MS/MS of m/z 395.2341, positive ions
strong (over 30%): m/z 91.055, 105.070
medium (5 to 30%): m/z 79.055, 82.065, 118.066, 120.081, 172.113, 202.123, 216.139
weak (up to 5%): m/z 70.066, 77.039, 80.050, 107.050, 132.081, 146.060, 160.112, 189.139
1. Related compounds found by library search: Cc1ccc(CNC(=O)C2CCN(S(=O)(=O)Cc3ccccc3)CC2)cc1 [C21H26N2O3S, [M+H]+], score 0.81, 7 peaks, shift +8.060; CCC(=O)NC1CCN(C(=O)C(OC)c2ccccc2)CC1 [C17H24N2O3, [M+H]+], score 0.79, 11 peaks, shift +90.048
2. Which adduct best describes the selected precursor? [M+H]+
3. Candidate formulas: C17H30N8OS (+1.3 ppm), C24H30N2O3 (+3.0 ppm), C18H31N6O2P (+5.6 ppm); 53 CHNOPSFCl formulas within 10 ppm
4. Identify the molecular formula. C24H30N2O3
5. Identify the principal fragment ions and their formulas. 105.070 C8H9+, 91.055 C7H7+, 82.065 C5H8N+
6. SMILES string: CCOC(C(=O)N1CCC(NC(=O)CCc2ccccc2)CC1)c1ccccc1
7. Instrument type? Bruker timsTOF Pro 2
8. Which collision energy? 60 eV
9. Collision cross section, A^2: 194.6
